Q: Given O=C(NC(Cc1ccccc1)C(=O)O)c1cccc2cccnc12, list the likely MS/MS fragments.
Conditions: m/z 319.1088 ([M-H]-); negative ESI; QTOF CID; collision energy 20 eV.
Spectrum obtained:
91.055,5
118.066,20
128.050,23
183.056,4
232.113,2
275.120,100
319.109,13
